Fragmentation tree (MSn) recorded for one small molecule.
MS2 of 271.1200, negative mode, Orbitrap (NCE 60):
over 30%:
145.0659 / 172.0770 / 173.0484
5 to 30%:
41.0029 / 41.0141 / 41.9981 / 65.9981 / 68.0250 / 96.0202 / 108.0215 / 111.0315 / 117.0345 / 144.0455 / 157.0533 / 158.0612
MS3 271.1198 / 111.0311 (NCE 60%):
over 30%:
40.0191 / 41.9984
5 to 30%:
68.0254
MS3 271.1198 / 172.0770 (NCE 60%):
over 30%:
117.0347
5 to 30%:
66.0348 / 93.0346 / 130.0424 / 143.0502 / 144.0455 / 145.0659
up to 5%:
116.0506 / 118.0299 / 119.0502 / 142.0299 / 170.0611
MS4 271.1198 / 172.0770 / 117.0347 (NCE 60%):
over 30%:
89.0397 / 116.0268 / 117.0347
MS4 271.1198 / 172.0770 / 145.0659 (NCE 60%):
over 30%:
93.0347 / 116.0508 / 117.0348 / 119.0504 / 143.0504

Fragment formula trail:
C14H15N4O2-, minus C11H12O gives C3H3N4O-
C14H15N4O2-, minus C3H5N3O gives C11H10NO-, minus C3H5N gives C8H5O-
C14H15N4O2-, minus C3H5N3O gives C11H10NO-, minus CHN gives C10H9O-
adduct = [M-H]-
formula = C14H16N4O2
smiles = COc1ccc(C2CCN(C(=O)c3cn[nH]n3)C2)cc1
